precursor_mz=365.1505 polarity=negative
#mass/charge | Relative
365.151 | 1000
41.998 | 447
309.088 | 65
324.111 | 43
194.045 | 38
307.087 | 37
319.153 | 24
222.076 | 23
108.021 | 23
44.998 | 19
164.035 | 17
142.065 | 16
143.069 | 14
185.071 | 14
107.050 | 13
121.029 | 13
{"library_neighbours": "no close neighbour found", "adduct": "[M-H]-", "formula": "C21H22N2O4", "class": "Organoheterocyclic compounds / Indoles and derivatives", "smiles": "COc1cc2c(cc1C(=O)NCCc1c[nH]c3ccccc13)OCCCO2", "name": "N-[2-(1H-indol-3-yl)ethyl]-8-methoxy-3,4-dihydro-2H-1,5-benzodioxepine-7-carboxamide", "instrument": "Orbitrap ID-X", "collision_energy": "merged NCE 20/45/60"}
